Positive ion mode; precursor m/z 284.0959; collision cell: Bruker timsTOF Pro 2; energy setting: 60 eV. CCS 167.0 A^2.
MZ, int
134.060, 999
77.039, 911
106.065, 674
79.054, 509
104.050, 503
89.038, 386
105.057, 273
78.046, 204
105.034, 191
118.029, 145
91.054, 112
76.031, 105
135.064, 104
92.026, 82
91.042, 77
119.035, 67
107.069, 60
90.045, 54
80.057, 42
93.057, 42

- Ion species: [M+H-CH3OH]+
- Which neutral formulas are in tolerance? C15H23ClNO2P (-2.1 ppm), C14H21NO5S (+2.5 ppm), C10H20F2N3O4P (-3.5 ppm), C7H16ClF2N9O (+4.4 ppm); 41 CHNOPSFCl formulas within 10 ppm
- Identify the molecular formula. C14H21NO5S
- Telltale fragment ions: 105.034 = benzoyl; 91.054 = benzyl/tropylium; 77.039 = phenyl
- What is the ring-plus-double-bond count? 5
- Suggested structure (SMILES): c1(OC)ccc(CNS(=O)(=O)CCCC)cc1C(=O)OC
